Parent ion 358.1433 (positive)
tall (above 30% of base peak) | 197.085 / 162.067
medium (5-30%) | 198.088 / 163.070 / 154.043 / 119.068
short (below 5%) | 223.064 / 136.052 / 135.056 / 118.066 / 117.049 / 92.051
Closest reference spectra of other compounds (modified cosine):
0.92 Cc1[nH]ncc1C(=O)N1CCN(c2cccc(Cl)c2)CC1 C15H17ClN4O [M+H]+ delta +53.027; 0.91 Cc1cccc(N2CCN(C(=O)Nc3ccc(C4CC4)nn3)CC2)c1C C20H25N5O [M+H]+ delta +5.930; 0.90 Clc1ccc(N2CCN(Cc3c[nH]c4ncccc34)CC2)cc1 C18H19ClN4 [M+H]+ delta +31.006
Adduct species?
[M+H]+
Neutral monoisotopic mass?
357.1356
Q: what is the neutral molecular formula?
C18H20ClN5O
Which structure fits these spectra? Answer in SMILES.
O=C(Nc1ccc(C2CC2)nn1)N1CCN(c2ccccc2Cl)CC1
Instrument:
Bruker timsTOF Pro 2
CE:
stepped 20/40/60 eV
Collision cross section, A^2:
192.9
